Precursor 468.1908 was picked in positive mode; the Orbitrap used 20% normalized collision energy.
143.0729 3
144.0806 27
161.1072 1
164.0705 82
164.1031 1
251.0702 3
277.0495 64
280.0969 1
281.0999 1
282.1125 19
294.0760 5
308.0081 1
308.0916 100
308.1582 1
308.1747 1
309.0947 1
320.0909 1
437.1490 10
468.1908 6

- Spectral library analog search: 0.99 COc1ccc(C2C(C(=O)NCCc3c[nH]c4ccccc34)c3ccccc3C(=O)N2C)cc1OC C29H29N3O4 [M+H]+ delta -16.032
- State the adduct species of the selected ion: [M+H]+
- If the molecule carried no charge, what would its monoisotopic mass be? 467.1845
- Formulas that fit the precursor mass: C28H25N3O4 (-2.1 ppm), C18H34N3O7PS (-4.2 ppm), C14H30F4N7O2PS (-4.3 ppm), C24H35ClNO2PS (+4.4 ppm), C29H21N7 (-5.0 ppm); 119 CHNOPSFCl formulas within 5 ppm
- So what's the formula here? C28H25N3O4
- Proposed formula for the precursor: C28H26N3O4+
- Functional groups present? amide; lactam; benzene ring; indole
- Can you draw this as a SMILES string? [nH]1cc(CCNC(=O)C2c3ccccc3C(=O)N(C)C2c2ccc3c(c2)OCO3)c2ccccc12
